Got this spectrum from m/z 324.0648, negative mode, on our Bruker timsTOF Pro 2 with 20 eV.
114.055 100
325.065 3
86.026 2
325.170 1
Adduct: [M-H]-
Neutral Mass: 325.0717
Formula: C15H16ClNO5
Precursor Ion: C15H15ClNO5-
Fragments: 114.055 C5H8NO2-
Smiles: O=C(O)CN(C(=O)Cc1cc(Cl)c2c(c1)OCCO2)C1CC1
